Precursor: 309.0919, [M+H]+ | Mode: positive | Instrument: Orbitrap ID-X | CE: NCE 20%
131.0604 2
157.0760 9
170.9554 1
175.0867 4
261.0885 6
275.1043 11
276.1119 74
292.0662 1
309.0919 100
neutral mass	308.0844
candidate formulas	C12H21O5PS (-0.4 ppm), C15H12N6S (+0.7 ppm), C9H19F3N2O2S2 (+2.0 ppm), C13H14FN4O2P (+2.5 ppm); 31 CHNOPSFCl formulas within 5 ppm
formula	C15H12N6S
fragments	157.0760 C10H9N2+
smiles	Cc1nc2ccccc2nc1CSc1ncnc2nc[nH]c12
